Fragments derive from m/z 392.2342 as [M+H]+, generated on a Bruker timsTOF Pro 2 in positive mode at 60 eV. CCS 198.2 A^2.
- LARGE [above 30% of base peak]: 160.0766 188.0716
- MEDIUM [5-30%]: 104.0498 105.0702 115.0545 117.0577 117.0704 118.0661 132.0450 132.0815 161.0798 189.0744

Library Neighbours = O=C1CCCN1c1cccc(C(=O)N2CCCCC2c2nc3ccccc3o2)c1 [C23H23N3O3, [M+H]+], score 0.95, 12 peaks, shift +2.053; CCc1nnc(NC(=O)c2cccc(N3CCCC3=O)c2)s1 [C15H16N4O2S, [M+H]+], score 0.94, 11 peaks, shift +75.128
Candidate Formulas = C21H30FN3O3 (-0.5 ppm), C12H32F2N7O3P (-0.8 ppm), C17H34F4NO2P (+1.5 ppm), C24H29N3O2 (+2.4 ppm), C14H27F2N9O2 (+3.4 ppm); 45 CHNOPSFCl formulas within 10 ppm
Formula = C24H29N3O2
Fragments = 188.0716 C11H10NO2+, 160.0766 C10H10NO+, 132.0815 C9H10N+, 132.0450 C8H6NO+, 117.0704 C9H9+, 117.0577 C8H7N+, 115.0545 C9H7+, 105.0702 C8H9+
Rdbe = 12
Smiles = c1(C(=O)NCc2ccccc2CN2CCCCC2)cccc(N2CCCC2=O)c1
